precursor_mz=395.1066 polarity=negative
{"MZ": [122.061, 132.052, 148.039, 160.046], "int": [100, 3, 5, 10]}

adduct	[M+HCOO]-
candidate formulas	C17H16F2N2O4 (+1.7 ppm), C16H14N8S (+6.2 ppm), C15H16ClFN6O (+7.4 ppm), C23H14N2O2 (+8.2 ppm), C15H15F5N2O2 (+8.6 ppm); 107 CHNOPSFCl formulas within 10 ppm
formula	C17H16F2N2O4
smiles	O=C(NCc1ccc2c(c1)OCO2)NCc1ccccc1OC(F)F
instrument	Bruker timsTOF Pro 2
collision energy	40 eV
ccs	187.1
